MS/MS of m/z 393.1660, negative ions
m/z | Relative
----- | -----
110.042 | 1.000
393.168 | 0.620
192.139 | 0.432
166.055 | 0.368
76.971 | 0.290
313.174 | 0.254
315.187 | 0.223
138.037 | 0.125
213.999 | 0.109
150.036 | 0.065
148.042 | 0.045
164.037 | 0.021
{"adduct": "[M-H]-", "formula": "C20H27FN2O3S", "fragments": "192.139 C12H18NO-, 110.042 C6H5FN-, 76.971 CHO2S-", "smiles": "CN(CC12CC3CC(CC(C3)C1)C2)C(=O)c1cc(F)ccc1NS(C)(=O)=O", "instrument": "Bruker timsTOF Pro 2", "collision_energy": "60 eV", "ccs": "188.7"}
